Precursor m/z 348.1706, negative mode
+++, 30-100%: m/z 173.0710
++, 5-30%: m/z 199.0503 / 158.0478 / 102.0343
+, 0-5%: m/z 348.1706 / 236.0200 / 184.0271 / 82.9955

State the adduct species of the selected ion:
[M-H]-
Give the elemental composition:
C21H23N3O2
Formula, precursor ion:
C21H22N3O2-
Best-matching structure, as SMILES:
n1(C)nc(CC(=O)Nc2ccc(CCCC)cc2)c2ccccc2c1=O
Molecule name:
N-(4-butylphenyl)-2-(3-methyl-4-oxo-3,4-dihydrophthalazin-1-yl)acetamide
Which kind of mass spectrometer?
Orbitrap ID-X
Energy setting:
stepped or merged NCE 20/30/60
